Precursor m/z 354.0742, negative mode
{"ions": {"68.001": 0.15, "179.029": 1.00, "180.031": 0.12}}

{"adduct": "[M-H]-", "formula": "C18H17N3OS2", "smiles": "CC(C(=O)Nc1nnc(C2(c3ccccc3)CC2)s1)c1ccsc1", "name": "N-[5-(1-phenylcyclopropyl)-1,3,4-thiadiazol-2-yl]-2-(thiophen-3-yl)propanamide", "instrument": "Bruker timsTOF Pro 2", "collision_energy": "60 eV", "ccs": "193.1"}
